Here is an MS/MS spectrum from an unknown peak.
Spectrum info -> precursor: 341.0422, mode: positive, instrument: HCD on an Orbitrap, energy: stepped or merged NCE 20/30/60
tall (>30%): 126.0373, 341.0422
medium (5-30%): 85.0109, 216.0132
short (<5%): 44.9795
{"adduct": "[M+H]+", "neutral_mass": "340.0357", "precursor_ion": "C13H18BrN4S+", "fragments": "216.0132 C7H11BrN3+; 126.0373 C6H8NS+", "formula": "C13H17BrN4S", "rdbe": "7", "groups": "tertiary amine, pyrazole, thiazole, aryl bromide", "smiles": "Cc1nc(C)c(CN2CC(Cn3cc(Br)cn3)C2)s1"}
